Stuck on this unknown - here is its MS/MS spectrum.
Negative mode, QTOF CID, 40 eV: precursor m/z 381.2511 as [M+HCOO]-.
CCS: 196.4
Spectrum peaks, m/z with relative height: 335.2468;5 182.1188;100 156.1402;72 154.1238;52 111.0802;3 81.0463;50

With [M+HCOO]- as the ion type, we get M = 381.2511 - 44.9982 = 336.2529.
Of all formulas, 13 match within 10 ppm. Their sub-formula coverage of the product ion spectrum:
C11H32N10S -0.9 ppm, 100%
C18H32N4O2 +1.1 ppm, 100%
C11H29FN10O +5.7 ppm, 100%
C13H30F2N8 -9.7 ppm, 100%
Coverage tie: C18H32N4O2 and C11H32N10S. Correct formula C18H32N4O2, mass error +1.1 ppm, RDBE 5.
Taking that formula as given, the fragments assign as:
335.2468 C18H31N4O2-, loss of formic acid from the adduct (CH2O2)
182.1188 C10H16NO2-, loss of C9H17N3O2
156.1402 C9H18NO-, loss of C10H15N3O3
154.1238 C9H16NO-, loss of C10H17N3O3
81.0463 C4H5N2-, loss of C15H28N2O4
Substructure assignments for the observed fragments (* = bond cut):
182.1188 *C(=O)NC(C)(CO)C1CCCCC1
156.1402 *NC(C)(CO)C1CCCCC1
154.1238 *NC(C)(CO)C1CCCCC1
81.0463 *n1ccnc1C
Identified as Cc1nccn1CC(C)CNC(=O)NC(C)(CO)C1CCCCC1 (molecular formula C18H32N4O2).
